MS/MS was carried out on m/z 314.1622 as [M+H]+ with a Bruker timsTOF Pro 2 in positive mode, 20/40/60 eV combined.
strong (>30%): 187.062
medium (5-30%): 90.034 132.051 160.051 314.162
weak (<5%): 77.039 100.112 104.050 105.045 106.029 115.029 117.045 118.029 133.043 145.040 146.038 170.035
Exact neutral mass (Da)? 313.1539
What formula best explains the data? C16H19N5O2
Identify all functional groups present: amide; benzene ring
In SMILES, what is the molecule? C=C(C)CN(CC)C(=O)C(=O)Nc1ccc(-n2cncn2)cc1
